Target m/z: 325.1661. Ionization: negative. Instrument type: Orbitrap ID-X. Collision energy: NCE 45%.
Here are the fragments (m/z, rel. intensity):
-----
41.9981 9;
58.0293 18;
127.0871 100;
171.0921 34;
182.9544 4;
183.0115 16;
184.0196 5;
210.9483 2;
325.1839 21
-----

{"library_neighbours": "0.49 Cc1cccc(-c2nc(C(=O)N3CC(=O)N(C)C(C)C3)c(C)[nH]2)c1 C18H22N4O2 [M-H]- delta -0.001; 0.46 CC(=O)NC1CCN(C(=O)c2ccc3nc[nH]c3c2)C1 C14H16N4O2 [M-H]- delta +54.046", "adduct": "[M-H]-", "neutral_mass": "326.1743", "formula": "C18H22N4O2"}
